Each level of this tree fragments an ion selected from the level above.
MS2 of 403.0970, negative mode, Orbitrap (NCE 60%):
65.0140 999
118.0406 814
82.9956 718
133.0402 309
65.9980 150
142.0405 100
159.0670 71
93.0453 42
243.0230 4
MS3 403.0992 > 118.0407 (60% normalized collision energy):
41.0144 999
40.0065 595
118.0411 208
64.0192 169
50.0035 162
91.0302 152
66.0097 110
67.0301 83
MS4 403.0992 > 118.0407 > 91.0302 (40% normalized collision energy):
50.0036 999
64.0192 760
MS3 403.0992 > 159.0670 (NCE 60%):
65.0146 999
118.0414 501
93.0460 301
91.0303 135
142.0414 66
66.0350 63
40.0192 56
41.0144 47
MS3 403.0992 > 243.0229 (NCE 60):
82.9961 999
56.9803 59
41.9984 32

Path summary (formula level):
C20H15N6O2S- -(C8H8N4)-> C12H7N2O2S-
adduct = [M-H]-
formula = C20H16N6O2S
smiles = Nc1c(C(=O)Nc2cccc(NC(=O)c3cccs3)c2)cnn1-c1ccccn1
